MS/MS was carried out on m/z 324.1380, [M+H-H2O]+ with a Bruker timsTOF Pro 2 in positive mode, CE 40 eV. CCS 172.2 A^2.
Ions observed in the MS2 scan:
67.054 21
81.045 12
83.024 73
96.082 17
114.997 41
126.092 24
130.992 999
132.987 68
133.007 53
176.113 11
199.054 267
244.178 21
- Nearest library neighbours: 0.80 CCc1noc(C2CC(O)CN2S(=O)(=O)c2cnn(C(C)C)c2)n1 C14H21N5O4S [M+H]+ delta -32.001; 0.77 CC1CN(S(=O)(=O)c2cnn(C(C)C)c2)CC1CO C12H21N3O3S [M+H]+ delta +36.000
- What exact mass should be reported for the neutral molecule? 341.1409
- Formula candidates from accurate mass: C15H23N3O4S (+1.1 ppm), C18H19F4NO (+3.0 ppm), C14H26F2NO2PS (+6.7 ppm), C14H26Cl2FN3O (-7.1 ppm); 52 CHNOPSFCl formulas within 10 ppm
- What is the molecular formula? C15H23N3O4S
- Precursor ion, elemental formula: C15H22N3O3S+
- Annotate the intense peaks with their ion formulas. 199.054 C8H11N2O2S+, 133.007 C3H5N2O2S+, 130.992 C3H3N2O2S+, 114.997 C3H3N2OS+
- Best-matching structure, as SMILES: O=C(O)CC1CCCN(S(=O)(=O)c2cnn(C3CCCC3)c2)C1
